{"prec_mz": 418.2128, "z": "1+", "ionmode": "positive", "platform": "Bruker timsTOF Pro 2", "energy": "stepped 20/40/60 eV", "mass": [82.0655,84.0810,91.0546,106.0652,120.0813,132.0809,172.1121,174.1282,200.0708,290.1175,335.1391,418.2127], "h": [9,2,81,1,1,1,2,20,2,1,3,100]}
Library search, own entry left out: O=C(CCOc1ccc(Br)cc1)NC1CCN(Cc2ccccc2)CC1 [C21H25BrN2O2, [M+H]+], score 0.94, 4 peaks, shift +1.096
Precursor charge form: [M+H]+
Monoisotopic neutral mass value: 417.2052
What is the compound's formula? C25H27N3O3
Which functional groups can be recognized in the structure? amide; tertiary amine; benzene ring; pyridine; piperidine
Translate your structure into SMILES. O=C(COc1ccc(Oc2ccccn2)cc1)NC1CCN(Cc2ccccc2)CC1
